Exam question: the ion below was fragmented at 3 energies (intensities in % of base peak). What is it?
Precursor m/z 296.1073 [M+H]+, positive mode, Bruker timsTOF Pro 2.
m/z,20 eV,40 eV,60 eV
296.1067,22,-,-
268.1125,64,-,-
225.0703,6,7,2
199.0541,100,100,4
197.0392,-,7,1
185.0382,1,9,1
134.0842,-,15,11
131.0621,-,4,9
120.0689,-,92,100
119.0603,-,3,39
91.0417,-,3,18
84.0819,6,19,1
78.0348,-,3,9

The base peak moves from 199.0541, C8H11N2O2S+, at the lowest energy to 120.0689, C7H8N2+, at the highest.
{"fragments": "268.1125 C12H18N3O2S+, 199.0541 C8H11N2O2S+, 134.0842 C8H10N2+, 120.0689 C7H8N2+, 119.0603 C7H7N2+, 91.0417 C6H5N+, 84.0819 C5H10N+", "formula": "C13H17N3O3S", "smiles": "CS(=O)(=O)c1ccc(N2CCN(C3CC3)C(=O)C2)nc1"}
